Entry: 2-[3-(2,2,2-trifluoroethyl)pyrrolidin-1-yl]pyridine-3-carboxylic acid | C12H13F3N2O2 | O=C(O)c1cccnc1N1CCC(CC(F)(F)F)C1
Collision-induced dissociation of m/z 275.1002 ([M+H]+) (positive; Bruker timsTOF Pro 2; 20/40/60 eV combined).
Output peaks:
- (275.101 100) "C12H14F3N2O2+"
- (257.090 67) "C12H12F3N2O+"
- (156.069 36) "C10H8N2+"
- (169.077 29) "C11H9N2+"
- (219.073 29) "C9H10F3N2O+"
- (199.067 24)
- (239.079 22) "C12H10F3N2+"
- (155.061 17)
- (78.034 13) "C5H4N+"
- (133.040 9) "C7H5N2O+"
- (106.029 9) "C6H4NO+"
- (147.056 7)
- (179.061 5)
- (168.068 5) "C11H8N2+"
- (131.061 5) "C8H7N2+"
- (145.076 4) "C9H9N2+"
